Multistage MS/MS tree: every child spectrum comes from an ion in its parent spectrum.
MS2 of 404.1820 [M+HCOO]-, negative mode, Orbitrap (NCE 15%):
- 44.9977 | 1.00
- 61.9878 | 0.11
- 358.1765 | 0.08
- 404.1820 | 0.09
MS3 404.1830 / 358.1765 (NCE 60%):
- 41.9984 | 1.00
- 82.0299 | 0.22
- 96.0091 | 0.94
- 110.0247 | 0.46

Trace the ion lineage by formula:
C20H26N3O6-, minus CH2O2 gives C19H24N3O4-
Which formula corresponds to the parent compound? C19H25N3O4. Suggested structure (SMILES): CC(=O)NC1CCC(NC(=O)CN2C(=O)C3C4C=CC(C4)C3C2=O)CC1.
